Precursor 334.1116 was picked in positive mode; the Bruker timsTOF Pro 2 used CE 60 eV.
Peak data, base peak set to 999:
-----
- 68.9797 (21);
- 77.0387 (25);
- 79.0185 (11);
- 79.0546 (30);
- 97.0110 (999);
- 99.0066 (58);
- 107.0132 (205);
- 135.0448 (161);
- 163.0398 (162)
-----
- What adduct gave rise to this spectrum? [M+H]+
- Formula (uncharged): C17H19NO4S
- SMILES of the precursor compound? COCCN(Cc1cccs1)C(=O)c1ccc2c(c1)OCCO2
- Which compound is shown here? N-(2-methoxyethyl)-N-[(thiophen-2-yl)methyl]-2,3-dihydro-1,4-benzodioxine-6-carboxamide
